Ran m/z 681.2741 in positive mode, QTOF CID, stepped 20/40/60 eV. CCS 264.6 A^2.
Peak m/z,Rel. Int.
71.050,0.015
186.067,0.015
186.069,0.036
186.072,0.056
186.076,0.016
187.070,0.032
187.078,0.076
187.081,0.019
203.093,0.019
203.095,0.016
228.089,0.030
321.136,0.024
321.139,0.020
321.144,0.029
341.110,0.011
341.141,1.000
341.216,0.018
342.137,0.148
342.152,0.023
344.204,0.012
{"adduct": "[2M+H]+", "neutral_mass": "340.1336", "formula": "C18H17FN4O2", "fragments": "341.141 C18H18FN4O2+", "smiles": "Fc1cc(-c2ccncc2)ccc1CNc1nnc(C2CCCO2)o1"}
